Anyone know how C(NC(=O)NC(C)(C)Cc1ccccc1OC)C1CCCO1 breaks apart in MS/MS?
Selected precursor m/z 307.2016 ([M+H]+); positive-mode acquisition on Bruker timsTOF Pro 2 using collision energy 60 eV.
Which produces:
mz,intensity,formula
67.055,121,C5H7+
77.039,59,C6H5+
84.081,86,C5H10N+
85.065,215,C5H9O+
91.055,999,C7H7+
93.070,77,C7H9+
102.092,102,C5H12NO+
121.066,275,C8H9O+
